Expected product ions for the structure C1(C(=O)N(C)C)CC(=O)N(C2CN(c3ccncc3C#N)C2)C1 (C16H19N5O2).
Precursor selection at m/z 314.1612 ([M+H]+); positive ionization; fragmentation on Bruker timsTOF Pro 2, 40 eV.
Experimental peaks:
72.045 4 C3H6NO+
100.076 3 C5H10NO+
104.037 2 C6H4N2+
105.045 7 C6H5N2+
122.061 10 C7H8NO+
126.092 3 C7H12NO+
128.071 3 C6H10NO2+
130.041 5 C7H4N3+
131.061 8 C8H7N2+
132.056 100 C7H6N3+
140.071 16 C7H10NO2+
146.072 6 C8H8N3+
154.087 6 C8H12NO2+
157.064 10
158.072 74 C9H8N3+
160.088 3 C9H10N3+
170.072 2 C10H8N3+
187.099 3 C10H11N4+
241.109 5 C13H13N4O+
